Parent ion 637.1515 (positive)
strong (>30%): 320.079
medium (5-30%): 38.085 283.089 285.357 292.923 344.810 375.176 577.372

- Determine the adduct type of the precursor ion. [2M+H]+
- Formula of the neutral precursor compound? C12H18N2O4S2
- Unsaturation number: 5
- Instrument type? Bruker timsTOF Pro 2
- CE: 40 eV
- CCS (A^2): 234.7
